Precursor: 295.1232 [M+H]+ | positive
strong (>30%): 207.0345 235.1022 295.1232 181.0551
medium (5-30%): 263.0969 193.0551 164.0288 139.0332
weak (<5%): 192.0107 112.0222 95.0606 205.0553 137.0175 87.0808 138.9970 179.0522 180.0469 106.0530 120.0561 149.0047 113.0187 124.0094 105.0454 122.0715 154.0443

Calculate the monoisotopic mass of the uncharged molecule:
294.1150
Formula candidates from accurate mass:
C21H14N2 (+0.8 ppm), C10H19FN4O3S (-0.9 ppm), C13H18N4O2S (+3.0 ppm), C12H23ClN2O2S (-3.2 ppm); 32 CHNOPSFCl formulas within 10 ppm
What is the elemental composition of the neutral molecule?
C13H18N4O2S
Can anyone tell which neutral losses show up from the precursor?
CH4O (methanol) to 263.0969
SMILES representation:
CCCC(OC)C(=O)Nc1nc(-c2cnn(C)c2)cs1
Instrument:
Bruker timsTOF Pro 2
Energy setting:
20/40/60 eV combined
Collision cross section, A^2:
172.0
